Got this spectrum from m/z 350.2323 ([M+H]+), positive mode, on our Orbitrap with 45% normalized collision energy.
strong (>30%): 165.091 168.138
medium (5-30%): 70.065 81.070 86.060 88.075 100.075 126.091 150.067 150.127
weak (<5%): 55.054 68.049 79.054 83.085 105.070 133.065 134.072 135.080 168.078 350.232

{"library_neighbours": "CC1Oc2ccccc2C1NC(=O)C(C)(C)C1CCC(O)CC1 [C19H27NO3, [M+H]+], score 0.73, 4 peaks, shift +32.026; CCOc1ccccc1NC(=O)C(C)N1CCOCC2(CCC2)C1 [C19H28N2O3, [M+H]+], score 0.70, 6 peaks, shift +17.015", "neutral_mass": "349.2253", "formula": "C20H31NO4", "fragments": "168.138 C10H18NO+; 165.091 C10H13O2+; 150.127 C10H16N+; 150.067 C9H10O2+; 100.075 C5H10NO+; 86.060 C4H8NO+; 81.070 C6H9+; 70.065 C4H8N+", "groups": "alcohol, methoxy, tertiary amine, benzene ring, pyrrolidine", "smiles": "COc1ccc(CCOC2CCCCC2N2CCC(O)C2)cc1OC", "name": "Vernakalant"}
